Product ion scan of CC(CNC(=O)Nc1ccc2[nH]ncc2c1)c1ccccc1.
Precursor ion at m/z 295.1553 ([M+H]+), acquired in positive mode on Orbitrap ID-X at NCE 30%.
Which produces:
91.0540   67.5; 119.0854   49.6; 134.0712   100.0; 136.1120   7.0;
160.0506   12.7; 177.0773   3.3; 295.1566   3.8
